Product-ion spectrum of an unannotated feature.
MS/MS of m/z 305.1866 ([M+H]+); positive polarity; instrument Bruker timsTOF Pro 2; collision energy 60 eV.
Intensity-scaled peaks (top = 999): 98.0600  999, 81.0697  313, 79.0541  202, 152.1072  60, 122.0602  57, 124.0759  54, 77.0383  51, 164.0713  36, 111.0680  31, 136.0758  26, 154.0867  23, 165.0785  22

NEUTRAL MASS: 304.1787
PRECURSOR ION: C17H25N2O3+
FRAGMENTS: 98.0600 C5H8NO+; 81.0697 C6H9+; 79.0541 C6H7+
DIAGNOSTIC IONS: 77.0383 = phenyl
FORMULA: C17H24N2O3
RDBE: 7
GROUPS: amide; methoxy; aniline nitrogen; benzene ring
SMILES: C1C=CCCC1C(=O)NCCNc1cc(OC)cc(OC)c1
